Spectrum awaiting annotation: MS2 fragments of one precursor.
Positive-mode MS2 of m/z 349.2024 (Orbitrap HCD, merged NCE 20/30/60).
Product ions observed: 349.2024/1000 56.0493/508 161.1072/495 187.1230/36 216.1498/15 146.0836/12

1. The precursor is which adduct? [M+H]+
2. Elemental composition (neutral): C21H24N4O
3. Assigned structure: C1(n2c(C(C)C)nc3ccccc32)CN(C(=O)Nc2ccc(C)cc2)C1
